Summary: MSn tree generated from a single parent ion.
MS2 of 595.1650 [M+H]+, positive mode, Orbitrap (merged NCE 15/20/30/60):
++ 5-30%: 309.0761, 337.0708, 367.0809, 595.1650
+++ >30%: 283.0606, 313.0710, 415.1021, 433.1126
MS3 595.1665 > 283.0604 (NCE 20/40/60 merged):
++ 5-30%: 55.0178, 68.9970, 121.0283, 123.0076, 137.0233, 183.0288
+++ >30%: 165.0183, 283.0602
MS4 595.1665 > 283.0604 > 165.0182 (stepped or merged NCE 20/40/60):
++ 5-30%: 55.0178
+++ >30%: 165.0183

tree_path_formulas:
C27H31O15+ -(C11H20O10)-> C16H11O5+
1. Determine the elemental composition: C27H30O15
2. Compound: Meloside A
3. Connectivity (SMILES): O=c1cc(-c2ccc(O)cc2)oc2cc(O)c(C3OC(CO)C(O)C(O)C3OC3OC(CO)C(O)C(O)C3O)c(O)c12
